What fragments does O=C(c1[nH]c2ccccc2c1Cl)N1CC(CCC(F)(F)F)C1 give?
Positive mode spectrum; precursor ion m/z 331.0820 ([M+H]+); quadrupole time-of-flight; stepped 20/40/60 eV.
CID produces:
S (> 30 %): [178.0062 [C9H5ClNO+] 331.0822 [C15H15ClF3N2O+] 150.0111 123.0001]
M (5–30 %): [154.0844 [C6H11F3N+]]
W (≤ 5 %): [97.0450 [C6H6F+] 117.0515 [C6H7F2+] 73.0447 [C4H6F+]]
Collision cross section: 169.9
